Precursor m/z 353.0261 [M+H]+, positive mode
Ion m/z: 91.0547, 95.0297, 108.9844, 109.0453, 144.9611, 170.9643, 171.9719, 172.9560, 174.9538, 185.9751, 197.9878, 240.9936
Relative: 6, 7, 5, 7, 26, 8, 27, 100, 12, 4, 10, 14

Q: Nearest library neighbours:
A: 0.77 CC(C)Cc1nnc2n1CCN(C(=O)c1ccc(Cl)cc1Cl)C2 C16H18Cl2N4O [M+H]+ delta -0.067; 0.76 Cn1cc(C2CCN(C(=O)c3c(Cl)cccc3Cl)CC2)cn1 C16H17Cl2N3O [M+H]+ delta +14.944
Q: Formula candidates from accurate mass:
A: C16H11Cl2FN2O2 (+1.9 ppm), C11H17Cl2F2O4P (-6.1 ppm), C19H7ClF2N2O (-7.6 ppm), C12H11F2O8P (+8.1 ppm), C23H6F2S (+8.5 ppm); 147 CHNOPSFCl formulas within 10 ppm
Q: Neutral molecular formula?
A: C16H11Cl2FN2O2
Q: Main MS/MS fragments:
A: 144.9611 C6H3Cl2+; 109.0453 C7H6F+; 108.9844 C6H2Cl+; 95.0297 C6H4F+; 91.0547 C7H7+
Q: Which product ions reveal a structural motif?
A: 109.0453 = fluorobenzyl
Q: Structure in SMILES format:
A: CC(Oc1ccccc1F)c1nnc(-c2ccc(Cl)cc2Cl)o1
Q: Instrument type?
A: Bruker timsTOF Pro 2
Q: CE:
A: 60 eV
Q: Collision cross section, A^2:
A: 176.5
